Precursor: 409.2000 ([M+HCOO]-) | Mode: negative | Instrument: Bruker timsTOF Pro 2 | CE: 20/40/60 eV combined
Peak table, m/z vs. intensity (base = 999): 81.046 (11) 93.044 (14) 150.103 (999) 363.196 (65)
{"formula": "C20H24N6O", "precursor_ion": "C21H25N6O3-", "fragments": "363.196 C20H23N6O-, 150.103 C8H12N3-", "smiles": "CC(NC(=O)N1CCC(c2ccn[nH]2)CC1)c1ccc(-n2cccn2)cc1"}
